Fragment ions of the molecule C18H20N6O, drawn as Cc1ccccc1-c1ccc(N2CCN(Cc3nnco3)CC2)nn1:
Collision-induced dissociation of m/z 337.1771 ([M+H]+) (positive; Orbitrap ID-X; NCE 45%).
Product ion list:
267.1610:24[C16H19N4+] 238.1341:17[C15H16N3+] 212.1182:100[C13H14N3+] 186.1018:26[C11H12N3+]
